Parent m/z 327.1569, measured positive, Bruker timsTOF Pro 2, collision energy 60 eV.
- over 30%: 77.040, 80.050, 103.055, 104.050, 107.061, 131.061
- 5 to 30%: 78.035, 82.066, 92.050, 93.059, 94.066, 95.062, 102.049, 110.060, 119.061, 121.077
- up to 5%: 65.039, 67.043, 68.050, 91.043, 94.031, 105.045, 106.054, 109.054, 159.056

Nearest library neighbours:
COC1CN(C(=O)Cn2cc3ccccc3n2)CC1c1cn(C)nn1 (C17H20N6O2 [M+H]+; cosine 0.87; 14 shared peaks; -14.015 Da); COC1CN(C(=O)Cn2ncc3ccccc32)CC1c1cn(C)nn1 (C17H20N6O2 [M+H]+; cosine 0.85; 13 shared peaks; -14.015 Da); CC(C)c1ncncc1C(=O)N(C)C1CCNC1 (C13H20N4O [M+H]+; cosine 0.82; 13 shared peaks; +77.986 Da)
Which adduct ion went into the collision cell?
[M+H]+
Anyone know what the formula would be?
C16H18N6O2
Write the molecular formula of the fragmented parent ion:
C16H19N6O2+
Characteristic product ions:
77.040 = phenyl
Proposed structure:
COC1CN(C(=O)Cn2cc3ccccc3n2)CC1c1c[nH]nn1
